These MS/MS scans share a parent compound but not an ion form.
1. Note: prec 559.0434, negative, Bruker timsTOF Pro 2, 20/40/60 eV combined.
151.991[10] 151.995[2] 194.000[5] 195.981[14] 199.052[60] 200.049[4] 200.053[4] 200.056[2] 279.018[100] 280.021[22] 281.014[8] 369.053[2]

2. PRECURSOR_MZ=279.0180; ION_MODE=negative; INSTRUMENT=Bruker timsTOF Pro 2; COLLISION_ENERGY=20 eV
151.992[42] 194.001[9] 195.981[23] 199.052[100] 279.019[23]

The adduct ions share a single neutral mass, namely 280.0253 from 559.0434 as [2M-H]-; 280.0253 from 279.0180 as [M-H]-.
- Predicted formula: C12H9ClN2O4
- What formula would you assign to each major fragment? from the [M-H]- precursor, 199.052 C11H7N2O2-; 195.981 C8H3ClNO3-; 151.992 C7H3ClNO-
- Proper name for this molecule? 2-chloro-5-(3-methyl-1,2-oxazole-5-amido)benzoic acid
- Give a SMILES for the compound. C(=O)(Nc1ccc(Cl)c(C(=O)O)c1)c1cc(C)no1
